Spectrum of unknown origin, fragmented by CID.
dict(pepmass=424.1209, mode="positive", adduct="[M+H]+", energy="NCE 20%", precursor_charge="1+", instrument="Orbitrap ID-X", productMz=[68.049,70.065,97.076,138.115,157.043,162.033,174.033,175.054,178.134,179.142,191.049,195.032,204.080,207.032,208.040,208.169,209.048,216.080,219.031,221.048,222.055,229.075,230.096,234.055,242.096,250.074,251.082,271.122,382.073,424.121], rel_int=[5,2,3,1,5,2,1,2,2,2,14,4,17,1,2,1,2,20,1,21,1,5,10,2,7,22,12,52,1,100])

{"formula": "C18H22ClN5O3S", "smiles": "CC(C)n1cnc(S(=O)(=O)N(C)C2CN(Cc3noc4ccc(Cl)cc34)C2)c1"}
